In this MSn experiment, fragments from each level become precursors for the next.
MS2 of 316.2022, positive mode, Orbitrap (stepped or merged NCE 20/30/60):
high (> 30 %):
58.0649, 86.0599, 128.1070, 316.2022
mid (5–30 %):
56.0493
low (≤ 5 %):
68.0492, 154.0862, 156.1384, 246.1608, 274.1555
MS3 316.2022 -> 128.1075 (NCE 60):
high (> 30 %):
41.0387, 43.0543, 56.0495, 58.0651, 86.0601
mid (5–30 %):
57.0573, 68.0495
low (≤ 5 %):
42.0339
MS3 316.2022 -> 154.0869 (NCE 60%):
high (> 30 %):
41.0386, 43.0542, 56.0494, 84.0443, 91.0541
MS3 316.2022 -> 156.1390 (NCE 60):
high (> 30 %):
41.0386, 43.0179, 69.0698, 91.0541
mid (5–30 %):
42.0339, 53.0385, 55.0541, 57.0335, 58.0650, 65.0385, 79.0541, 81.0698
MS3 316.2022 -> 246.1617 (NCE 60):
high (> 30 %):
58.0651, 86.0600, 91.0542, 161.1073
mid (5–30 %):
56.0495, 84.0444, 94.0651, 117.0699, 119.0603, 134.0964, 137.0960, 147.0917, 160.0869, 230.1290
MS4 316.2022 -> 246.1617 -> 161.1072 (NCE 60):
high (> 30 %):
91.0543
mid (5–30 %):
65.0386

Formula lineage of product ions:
C18H26N3O2+ -(C11H12N2O)-> C7H14NO+
{"adduct": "[M+H]+", "formula": "C18H25N3O2", "smiles": "CC(C)c1ccc(-c2noc(C3CN(C(C)C)CCO3)n2)cc1"}
